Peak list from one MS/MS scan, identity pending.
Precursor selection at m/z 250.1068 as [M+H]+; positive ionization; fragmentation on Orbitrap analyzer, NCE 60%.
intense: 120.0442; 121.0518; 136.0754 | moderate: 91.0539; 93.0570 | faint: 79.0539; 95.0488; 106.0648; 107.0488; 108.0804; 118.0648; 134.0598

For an [M+H]+ ion, the uncharged species has mass 250.1068 - 1.0073 = 249.0995 Da.
For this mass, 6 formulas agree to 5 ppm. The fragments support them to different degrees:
C11H17F2NOS -1.5 ppm, 73%
C7H16N5O3P +1.8 ppm, 76%
C13H15NO4 -2.3 ppm, 100%
C14H16FNS +3.1 ppm, 13%
Top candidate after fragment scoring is C13H15NO4 at -2.3 ppm with RDBE 7.
Annotated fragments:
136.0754 C8H10NO+, loss of C5H6O3
121.0518 C7H7NO+, loss of C6H9O3
120.0442 C7H6NO+, loss of C6H10O3
118.0648 C8H8N+, loss of C5H8O4
108.0804 C7H10N+, loss of C6H6O4
106.0648 C7H8N+, loss of C6H8O4
93.0570 C6H7N+, loss of C7H9O4
91.0539 C7H7+, loss of C6H9NO4
79.0539 C6H7+, loss of C7H9NO4
Substructure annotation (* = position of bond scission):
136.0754 *CN(*)c1ccccc1OC
121.0518 *N(*)c1ccccc1OC
120.0442 *N(*)c1ccccc1OC
79.0539 *c1ccccc1*
The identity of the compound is COc1ccccc1N1CC(C(=O)O)CCC1=O, formula C13H15NO4.
